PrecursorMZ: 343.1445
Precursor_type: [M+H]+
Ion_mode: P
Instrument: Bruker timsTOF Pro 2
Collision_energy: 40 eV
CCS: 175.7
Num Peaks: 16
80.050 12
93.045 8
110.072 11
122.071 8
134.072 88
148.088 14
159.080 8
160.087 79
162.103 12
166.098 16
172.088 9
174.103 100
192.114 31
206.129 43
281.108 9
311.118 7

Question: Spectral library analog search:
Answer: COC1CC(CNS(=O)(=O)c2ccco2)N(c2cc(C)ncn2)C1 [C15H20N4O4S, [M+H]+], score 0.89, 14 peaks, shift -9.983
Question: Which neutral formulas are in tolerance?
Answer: C14H22N4O4S (+3.1 ppm), C16H20F2N2O4 (-5.5 ppm), C16H26ClF3S (-6.9 ppm), C19H22N2O2S (-8.7 ppm), C10H24FN6O2PS (-9.0 ppm); 64 CHNOPSFCl formulas within 10 ppm
Question: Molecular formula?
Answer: C14H22N4O4S
Question: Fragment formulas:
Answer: 206.129 C11H16N3O+, 192.114 C10H14N3O+, 174.103 C10H12N3+, 166.098 C8H12N3O+, 160.087 C9H10N3+, 148.088 C8H10N3+, 134.072 C7H8N3+, 80.050 C5H6N+
Question: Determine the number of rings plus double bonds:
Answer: 6
Question: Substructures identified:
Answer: methoxy; sulfonamide; pyrrolidine; pyrimidine
Question: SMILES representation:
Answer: COC1CC(CNS(=O)(=O)C2COC2)N(c2cc(C)ncn2)C1
